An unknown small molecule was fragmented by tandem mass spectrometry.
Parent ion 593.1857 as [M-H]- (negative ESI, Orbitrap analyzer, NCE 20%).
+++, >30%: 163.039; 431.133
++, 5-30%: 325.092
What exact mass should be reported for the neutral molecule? 594.1949
Which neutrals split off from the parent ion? C6H10O5 (an anhydrohexose) to 431.133
What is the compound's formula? C28H34O14
Substructure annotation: ester, alcohol, glycoside, benzene ring
Q: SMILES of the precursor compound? O=C(C=Cc1ccc(OC2OC(CO)C(O)C(O)C2O)cc1)OCc1ccc(OC2OC(CO)C(O)C(O)C2O)cc1
Proper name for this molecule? Shancigusin I
